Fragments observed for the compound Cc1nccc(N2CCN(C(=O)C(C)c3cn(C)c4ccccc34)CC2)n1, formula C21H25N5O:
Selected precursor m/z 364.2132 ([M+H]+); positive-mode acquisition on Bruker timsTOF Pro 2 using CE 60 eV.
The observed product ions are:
158.0969 [1.000][C11H12N+] 143.0732 [0.534][C10H9N+] 136.0872 [0.128][C7H10N3+] 123.0791 [0.083] 122.0714 [0.074][C6H8N3+] 94.0526 [0.061][C5H6N2+] 117.0699 [0.054] 115.0542 [0.045][C9H7+] 109.0730 [0.040] 117.0579 [0.040][C8H7N+] 157.0888 [0.036][C11H11N+] 177.1139 [0.034][C9H13N4+] 95.0605 [0.032][C5H7N2+] 150.1024 [0.030][C8H12N3+] 91.0545 [0.023] 110.0716 [0.021][C5H8N3+] 142.0656 [0.020][C10H8N+]
CCS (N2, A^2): 180.1
